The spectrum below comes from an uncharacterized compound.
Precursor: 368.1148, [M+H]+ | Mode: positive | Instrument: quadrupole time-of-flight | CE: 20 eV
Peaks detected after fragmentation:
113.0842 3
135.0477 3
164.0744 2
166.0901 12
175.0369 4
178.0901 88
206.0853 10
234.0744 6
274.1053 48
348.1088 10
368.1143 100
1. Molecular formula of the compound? C15H20F3NO4S
2. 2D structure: CCS(=O)(=O)CC(C)N(C)C(=O)COc1ccc(C(F)(F)F)cc1
